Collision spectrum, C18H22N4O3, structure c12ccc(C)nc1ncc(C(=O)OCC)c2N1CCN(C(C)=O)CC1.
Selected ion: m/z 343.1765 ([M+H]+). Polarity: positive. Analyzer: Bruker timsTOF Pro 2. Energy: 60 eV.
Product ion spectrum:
m/z (Th) | int
112.0765 | 71
144.0690 | 65
158.0846 | 69
159.0895 | 52
172.0874 | 90
184.0880 | 59
186.1036 | 100
212.0825 | 47
